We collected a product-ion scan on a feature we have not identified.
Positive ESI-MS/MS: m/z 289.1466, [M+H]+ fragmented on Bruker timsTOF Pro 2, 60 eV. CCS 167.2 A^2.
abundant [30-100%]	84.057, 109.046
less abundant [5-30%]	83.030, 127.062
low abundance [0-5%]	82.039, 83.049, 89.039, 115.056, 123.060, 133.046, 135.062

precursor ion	C15H18FN4O+
diagnostic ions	109.046 = fluorobenzyl
formula	C15H17FN4O
smiles	Cn1nncc1C(=O)NC1(Cc2cccc(F)c2)CCC1
